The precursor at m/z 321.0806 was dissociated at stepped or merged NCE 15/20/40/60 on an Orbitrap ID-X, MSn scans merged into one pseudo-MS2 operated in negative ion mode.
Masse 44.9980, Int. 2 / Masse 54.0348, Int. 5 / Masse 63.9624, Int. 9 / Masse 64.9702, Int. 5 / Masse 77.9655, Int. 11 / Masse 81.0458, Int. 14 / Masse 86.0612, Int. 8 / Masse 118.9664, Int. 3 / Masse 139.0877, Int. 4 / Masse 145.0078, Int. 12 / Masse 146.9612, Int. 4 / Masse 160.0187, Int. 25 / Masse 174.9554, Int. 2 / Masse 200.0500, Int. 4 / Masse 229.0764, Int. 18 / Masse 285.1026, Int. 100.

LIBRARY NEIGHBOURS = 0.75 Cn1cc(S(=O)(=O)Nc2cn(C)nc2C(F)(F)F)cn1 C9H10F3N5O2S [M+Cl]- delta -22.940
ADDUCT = [M+Cl]-
FORMULA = C11H18N4O3S
GROUPS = amide; sulfonamide; pyrrolidine; pyrazole
SMILES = CCC(=O)N1CCC(NS(=O)(=O)c2ccnn2C)C1
